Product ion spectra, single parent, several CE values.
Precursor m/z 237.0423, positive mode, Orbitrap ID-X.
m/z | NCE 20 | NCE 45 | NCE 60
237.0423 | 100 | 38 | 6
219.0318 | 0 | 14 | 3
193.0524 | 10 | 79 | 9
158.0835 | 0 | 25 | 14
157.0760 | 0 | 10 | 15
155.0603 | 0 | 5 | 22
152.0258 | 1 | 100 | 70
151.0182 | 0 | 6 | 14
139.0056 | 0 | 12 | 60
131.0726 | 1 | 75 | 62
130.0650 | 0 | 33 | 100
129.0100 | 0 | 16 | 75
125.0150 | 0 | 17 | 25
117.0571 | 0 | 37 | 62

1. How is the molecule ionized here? [M+H]+
2. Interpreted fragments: 219.0318 C11H8ClN2O+, 193.0524 C10H10ClN2+, 158.0835 C10H10N2+, 157.0760 C10H9N2+, 155.0603 C10H7N2+, 125.0150 C7H6Cl+
3. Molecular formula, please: C11H9ClN2O2
4. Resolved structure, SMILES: Cc1c(C(=O)O)cnn1-c1cccc(Cl)c1
